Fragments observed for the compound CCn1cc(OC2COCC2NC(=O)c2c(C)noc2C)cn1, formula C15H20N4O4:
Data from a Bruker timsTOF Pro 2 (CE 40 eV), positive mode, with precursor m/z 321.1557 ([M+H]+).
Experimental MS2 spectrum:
strong (>30%): 82.029 [C4H4NO+] 124.040 [C6H6NO2+]
medium (5-30%): 85.040 [C3H5N2O+] 113.072 [C5H9N2O+] 125.072 [C6H9N2O+] 181.098 [C9H13N2O2+] 193.098 [C10H13N2O2+]
weak (<5%): 80.051 [C5H6N+] 97.040 [C4H5N2O+] 107.061 [C6H7N2+] 123.056 [C6H7N2O+] 124.075 [C7H10NO+] 135.056 [C7H7N2O+] 137.072 [C7H9N2O+] 141.067 [C6H9N2O2+] 163.087 [C9H11N2O+]
CCS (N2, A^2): 173.9
